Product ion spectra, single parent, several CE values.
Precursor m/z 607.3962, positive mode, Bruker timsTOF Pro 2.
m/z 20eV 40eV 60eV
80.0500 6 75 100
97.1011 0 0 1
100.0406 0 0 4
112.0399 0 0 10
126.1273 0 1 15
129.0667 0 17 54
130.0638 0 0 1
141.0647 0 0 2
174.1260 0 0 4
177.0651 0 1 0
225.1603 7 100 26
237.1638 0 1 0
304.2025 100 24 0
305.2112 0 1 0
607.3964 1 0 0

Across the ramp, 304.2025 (C17H26N3O2+) is the base peak at the low end and 80.0500 (C5H6N+) at the high end.
adduct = [2M+H]+
fragments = 304.2025 C17H26N3O2+; 225.1603 C12H21N2O2+; 129.0667 C5H9N2O2+; 126.1273 C8H16N+; 80.0500 C5H6N+
formula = C17H25N3O2
smiles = O=C(NCc1ccc[nH]1)C1CC(=O)N(C2CCCCCC2)C1
